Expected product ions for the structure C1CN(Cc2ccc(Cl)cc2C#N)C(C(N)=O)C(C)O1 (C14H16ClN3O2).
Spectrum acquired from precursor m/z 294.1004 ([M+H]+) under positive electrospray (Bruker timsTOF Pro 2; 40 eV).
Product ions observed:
**minor** 221.048 / 84.045
**moderate** 249.079 / 99.068
**major** 150.011
